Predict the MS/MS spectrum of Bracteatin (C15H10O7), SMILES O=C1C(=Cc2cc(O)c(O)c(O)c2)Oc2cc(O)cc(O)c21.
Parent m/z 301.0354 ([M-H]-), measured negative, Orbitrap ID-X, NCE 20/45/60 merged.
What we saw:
strong (>30%): 301.0336
medium (5-30%): 65.0029 107.0136 121.0293 149.0243 151.0034
weak (<5%): 83.0136 125.0241 151.0399 191.0345 255.0288 269.0441
